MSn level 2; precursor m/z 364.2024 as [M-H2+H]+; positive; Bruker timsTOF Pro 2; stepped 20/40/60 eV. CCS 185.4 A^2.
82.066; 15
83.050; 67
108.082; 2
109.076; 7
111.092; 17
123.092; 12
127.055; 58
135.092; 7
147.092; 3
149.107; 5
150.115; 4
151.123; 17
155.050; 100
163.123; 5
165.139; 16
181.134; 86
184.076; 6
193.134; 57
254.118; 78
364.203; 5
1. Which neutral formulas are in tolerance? C22H27N3O2 (+1.2 ppm), C14H28F5N3O2 (+1.7 ppm), C20H32NO3P (-3.3 ppm), C17H28ClN7 (+3.6 ppm), C15H32N3O5P (+7.7 ppm); 35 CHNOPSFCl formulas within 10 ppm
2. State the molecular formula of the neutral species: C22H27N3O2
3. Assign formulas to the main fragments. 254.118 C16H16NO2+, 181.134 C10H17N2O+, 155.050 C11H7O+
4. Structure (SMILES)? Cc1nn(C)c(C)c1C1OCCC1CNC(=O)c1ccc2c(c1)CCC=C2
